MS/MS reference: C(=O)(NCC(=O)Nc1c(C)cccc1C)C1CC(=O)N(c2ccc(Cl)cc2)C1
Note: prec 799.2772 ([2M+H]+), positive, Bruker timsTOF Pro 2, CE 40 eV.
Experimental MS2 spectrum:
[122.097 (int. 1.00) [C8H12N+], 400.143 (int. 0.53) [C21H23ClN3O3+], 279.056 (int. 0.19), 261.127 (int. 0.16), 251.063 (int. 0.14)]
